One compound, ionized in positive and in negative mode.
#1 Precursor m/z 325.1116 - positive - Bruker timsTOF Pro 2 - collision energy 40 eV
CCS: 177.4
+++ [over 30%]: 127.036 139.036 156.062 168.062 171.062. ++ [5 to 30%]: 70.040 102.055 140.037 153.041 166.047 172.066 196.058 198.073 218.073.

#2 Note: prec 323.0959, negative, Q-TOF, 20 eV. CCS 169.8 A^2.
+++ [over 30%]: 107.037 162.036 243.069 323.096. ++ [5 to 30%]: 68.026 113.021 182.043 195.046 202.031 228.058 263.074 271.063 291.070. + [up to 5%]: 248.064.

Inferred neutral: 324.1043 from 325.1116 as [M+H]+, 324.1032 from 323.0959 as [M-H]-
Question: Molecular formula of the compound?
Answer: C14H14F2N4O3
Question: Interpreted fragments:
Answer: from the [M-H]- precursor, 291.070 C13H9F2N4O2-, 243.069 C12H8FN4O-, 182.043 C9H6F2NO-, 162.036 C9H5FNO-, 107.037 C4H3N4-
Question: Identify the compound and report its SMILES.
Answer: COC(=O)C(C)(NC(=O)Cn1cncn1)c1cc(F)ccc1F
Question: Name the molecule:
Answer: methyl 2-(2,5-difluorophenyl)-2-[2-(1H-1,2,4-triazol-1-yl)acetamido]propanoate
